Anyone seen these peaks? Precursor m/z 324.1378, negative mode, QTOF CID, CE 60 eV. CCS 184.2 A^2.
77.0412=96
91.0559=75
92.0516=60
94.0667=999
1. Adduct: [M-H]-
2. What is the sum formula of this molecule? C17H24ClNO3
3. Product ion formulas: 94.0667 C6H8N-; 92.0516 C6H6N-; 91.0559 C7H7-; 77.0412 C6H5-
4. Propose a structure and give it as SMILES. CCCOC1CCCN(Cc2cc(C(=O)O)ccc2Cl)CC1
5. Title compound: 4-chloro-3-[(4-propoxyazepan-1-yl)methyl]benzoic acid
